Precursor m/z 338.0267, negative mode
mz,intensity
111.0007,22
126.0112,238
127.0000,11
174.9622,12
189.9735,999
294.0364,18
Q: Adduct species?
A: [M-H]-
Q: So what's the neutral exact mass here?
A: 339.0332
Q: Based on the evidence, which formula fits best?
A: C15H14ClNO4S
Q: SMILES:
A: O=C(O)Cc1ccccc1CNS(=O)(=O)c1ccc(Cl)cc1
Q: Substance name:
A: 2-{2-[(4-chlorobenzenesulfonamido)methyl]phenyl}acetic acid
Q: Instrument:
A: Bruker timsTOF Pro 2
Q: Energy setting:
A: 40 eV
Q: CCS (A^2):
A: 251.9
